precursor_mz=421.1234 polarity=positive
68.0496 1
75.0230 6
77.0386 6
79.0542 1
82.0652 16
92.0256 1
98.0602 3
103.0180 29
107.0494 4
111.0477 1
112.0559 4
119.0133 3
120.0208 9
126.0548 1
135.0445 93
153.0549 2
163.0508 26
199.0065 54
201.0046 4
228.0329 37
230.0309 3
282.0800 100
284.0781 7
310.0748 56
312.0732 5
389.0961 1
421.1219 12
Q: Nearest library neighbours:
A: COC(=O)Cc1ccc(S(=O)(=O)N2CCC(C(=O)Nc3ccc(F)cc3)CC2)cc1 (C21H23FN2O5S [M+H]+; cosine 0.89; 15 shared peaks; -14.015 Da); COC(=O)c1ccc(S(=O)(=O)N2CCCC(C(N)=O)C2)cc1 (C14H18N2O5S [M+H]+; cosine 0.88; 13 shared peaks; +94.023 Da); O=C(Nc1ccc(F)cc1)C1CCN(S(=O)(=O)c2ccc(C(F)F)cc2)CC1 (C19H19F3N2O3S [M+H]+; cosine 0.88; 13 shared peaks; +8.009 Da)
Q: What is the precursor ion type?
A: [M+H]+
Q: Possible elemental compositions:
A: C14H25N6O3PS2 (-1.4 ppm), C20H21FN2O5S (+1.4 ppm), C14H26FO11P (-8.5 ppm); 235 CHNOPSFCl formulas within 10 ppm
Q: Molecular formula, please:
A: C20H21FN2O5S
Q: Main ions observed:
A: 310.0748 C14H16NO5S+; 282.0800 C13H16NO4S+; 228.0329 C9H10NO4S+; 199.0065 C8H7O4S+; 135.0445 C8H7O2+
Q: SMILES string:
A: COC(=O)c1ccc(S(=O)(=O)N2CCC(C(=O)Nc3ccc(F)cc3)CC2)cc1
Q: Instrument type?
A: Bruker timsTOF Pro 2
Q: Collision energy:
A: 20/40/60 eV combined
Q: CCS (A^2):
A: 198.0
